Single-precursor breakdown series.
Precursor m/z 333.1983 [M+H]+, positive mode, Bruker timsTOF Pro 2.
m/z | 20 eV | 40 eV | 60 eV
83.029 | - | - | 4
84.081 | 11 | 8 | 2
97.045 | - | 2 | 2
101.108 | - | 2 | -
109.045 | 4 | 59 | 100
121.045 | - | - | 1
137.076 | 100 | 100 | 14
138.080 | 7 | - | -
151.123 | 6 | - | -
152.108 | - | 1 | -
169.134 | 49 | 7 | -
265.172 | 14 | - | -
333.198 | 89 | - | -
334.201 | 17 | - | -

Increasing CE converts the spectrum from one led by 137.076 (C9H10F+) to one led by 109.045 (C7H6F+).
1. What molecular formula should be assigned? C19H25FN2O2
2. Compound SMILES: CC(C)(C(=O)N1CCC(NC(=O)C2CC2)CC1)c1cccc(F)c1
